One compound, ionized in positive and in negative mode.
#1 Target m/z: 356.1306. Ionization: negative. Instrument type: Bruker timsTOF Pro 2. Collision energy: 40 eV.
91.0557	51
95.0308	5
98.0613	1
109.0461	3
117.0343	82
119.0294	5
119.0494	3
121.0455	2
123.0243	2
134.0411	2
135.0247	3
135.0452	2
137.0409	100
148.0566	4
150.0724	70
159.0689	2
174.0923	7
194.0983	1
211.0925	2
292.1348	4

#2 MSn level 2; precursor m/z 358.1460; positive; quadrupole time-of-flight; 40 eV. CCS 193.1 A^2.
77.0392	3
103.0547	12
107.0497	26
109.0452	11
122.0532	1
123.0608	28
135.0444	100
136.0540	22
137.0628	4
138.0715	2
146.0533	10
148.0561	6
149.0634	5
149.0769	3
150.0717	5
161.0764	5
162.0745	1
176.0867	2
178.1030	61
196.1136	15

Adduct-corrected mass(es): 357.1379 from 356.1306 as [M-H]-; 357.1387 from 358.1460 as [M+H]+.
Which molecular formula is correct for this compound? C20H20FNO4. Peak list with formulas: from the [M+H]+ precursor, 196.1136 C11H15FNO+, 178.1030 C11H13FN+, 135.0444 C8H7O2+, 123.0608 C8H8F+, 107.0497 C7H7O+. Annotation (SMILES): CC1CN(C(=O)Cc2ccc(C(=O)O)cc2)CC(c2ccc(F)cc2)O1. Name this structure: 4-{2-[2-(4-fluorophenyl)-6-methylmorpholin-4-yl]-2-oxoethyl}benzoic acid.
